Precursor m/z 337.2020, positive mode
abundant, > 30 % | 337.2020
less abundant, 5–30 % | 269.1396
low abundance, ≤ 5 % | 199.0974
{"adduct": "[M+H]+", "formula": "C20H24N4O", "precursor_ion": "C20H25N4O+", "fragments": "269.1396 C15H17N4O+", "smiles": "CCCc1nc(-c2cc3ccc(C)cc3nc2NC2CCCC2)no1", "name": "N-cyclopentyl-7-methyl-3-(5-propyl-1,2,4-oxadiazol-3-yl)quinolin-2-amine", "instrument": "Orbitrap ID-X", "collision_energy": "NCE 20"}
